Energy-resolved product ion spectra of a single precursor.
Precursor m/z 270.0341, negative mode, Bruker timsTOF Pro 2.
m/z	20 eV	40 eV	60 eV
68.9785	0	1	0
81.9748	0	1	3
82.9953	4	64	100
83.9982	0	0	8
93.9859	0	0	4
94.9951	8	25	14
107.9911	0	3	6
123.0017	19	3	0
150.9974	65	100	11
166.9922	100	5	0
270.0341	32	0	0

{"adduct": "[M-H]-", "fragments": "94.9951 C5H3S-; 82.9953 C4H3S-", "formula": "C13H9N3O2S", "smiles": "O=C(Nc1nonc1-c1ccccc1)c1cccs1"}
